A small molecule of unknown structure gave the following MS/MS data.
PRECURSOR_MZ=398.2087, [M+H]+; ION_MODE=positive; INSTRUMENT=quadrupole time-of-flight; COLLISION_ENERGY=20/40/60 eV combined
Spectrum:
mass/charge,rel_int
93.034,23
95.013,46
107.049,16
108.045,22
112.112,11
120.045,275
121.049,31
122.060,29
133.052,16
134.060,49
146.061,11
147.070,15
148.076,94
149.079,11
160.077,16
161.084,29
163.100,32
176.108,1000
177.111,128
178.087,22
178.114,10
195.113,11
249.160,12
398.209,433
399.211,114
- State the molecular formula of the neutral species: C22H27N3O4
- What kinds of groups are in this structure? amide; aniline nitrogen; benzene ring; piperidine; furan
- Name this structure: 2-(2,2-dimethyl-3,4-dihydro-2H-1,4-benzoxazin-4-yl)-N-[1-(furan-2-carbonyl)piperidin-4-yl]acetamide
- Predicted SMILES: CC1(C)CN(CC(=O)NC2CCN(C(=O)c3ccco3)CC2)c2ccccc2O1
